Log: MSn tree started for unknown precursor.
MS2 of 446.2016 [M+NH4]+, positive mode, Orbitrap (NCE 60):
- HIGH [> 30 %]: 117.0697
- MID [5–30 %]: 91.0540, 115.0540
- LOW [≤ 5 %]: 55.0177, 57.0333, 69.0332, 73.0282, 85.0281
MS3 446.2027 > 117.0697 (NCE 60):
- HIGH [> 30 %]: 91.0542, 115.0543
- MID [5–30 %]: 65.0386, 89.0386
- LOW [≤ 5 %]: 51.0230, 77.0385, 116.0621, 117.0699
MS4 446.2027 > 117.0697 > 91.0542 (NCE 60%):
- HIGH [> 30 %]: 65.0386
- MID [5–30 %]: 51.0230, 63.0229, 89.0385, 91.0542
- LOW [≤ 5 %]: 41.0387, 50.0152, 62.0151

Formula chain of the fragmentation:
C20H32NO10+ -(C11H23NO10)-> C9H9+ -(C2H2)-> C7H7+
Neutral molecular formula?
C20H28O10
Which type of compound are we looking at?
Fatty Acyls / Fatty acyl glycosides
What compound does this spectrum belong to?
Rosarin
What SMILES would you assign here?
OCC1OC(OCC2OC(OCC=Cc3ccccc3)C(O)C(O)C2O)C(O)C1O
